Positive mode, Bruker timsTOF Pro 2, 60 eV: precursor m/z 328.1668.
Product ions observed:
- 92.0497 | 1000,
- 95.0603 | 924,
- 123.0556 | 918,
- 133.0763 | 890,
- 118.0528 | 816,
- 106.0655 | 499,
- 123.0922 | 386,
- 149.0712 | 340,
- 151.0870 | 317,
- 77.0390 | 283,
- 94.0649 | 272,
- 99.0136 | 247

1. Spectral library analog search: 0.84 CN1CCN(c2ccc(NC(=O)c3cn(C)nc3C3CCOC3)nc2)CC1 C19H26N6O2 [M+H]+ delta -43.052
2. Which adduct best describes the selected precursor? [M+H]+
3. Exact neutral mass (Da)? 327.1583
4. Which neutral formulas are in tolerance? C18H21N3O3 (+3.8 ppm), C16H18FN7 (-3.8 ppm), C16H23F2N3S (+4.4 ppm); 35 CHNOPSFCl formulas within 10 ppm
5. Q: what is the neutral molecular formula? C18H21N3O3
6. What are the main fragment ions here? 149.0712 C8H9N2O+; 133.0763 C8H9N2+; 123.0922 C7H11N2+; 123.0556 C6H7N2O+; 118.0528 C7H6N2+; 106.0655 C7H8N+; 95.0603 C5H7N2+; 92.0497 C6H6N+
7. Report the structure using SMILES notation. COc1ccc2c(c1)CCN2C(=O)c1cn(C)nc1C1CCOC1
8. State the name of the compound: 5-methoxy-1-[1-methyl-3-(oxolan-3-yl)-1H-pyrazole-4-carbonyl]-2,3-dihydro-1H-indole
